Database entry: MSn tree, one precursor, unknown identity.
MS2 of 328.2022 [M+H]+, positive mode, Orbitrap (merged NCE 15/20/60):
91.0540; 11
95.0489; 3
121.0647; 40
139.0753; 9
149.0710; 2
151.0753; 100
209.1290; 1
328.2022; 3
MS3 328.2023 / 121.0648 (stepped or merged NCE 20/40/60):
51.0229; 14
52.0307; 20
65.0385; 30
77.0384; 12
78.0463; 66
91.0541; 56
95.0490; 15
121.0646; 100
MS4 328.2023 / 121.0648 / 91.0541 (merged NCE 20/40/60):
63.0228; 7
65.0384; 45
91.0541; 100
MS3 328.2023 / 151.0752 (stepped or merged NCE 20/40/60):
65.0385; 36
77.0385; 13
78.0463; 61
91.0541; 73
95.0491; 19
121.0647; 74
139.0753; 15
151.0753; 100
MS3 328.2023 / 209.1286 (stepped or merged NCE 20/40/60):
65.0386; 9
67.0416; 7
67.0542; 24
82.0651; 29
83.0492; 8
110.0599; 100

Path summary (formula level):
C19H26N3O2+, minus C11H17N3O gives C8H9O+, minus CH2O gives C7H7+
C19H26N3O2+, minus C10H15N3 gives C9H11O2+
C19H26N3O2+, minus C8H9N gives C11H17N2O2+
From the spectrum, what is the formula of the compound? C19H25N3O2. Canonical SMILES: COc1ccc(CN2CCN(Cc3ccncc3)CC2)c(OC)c1.
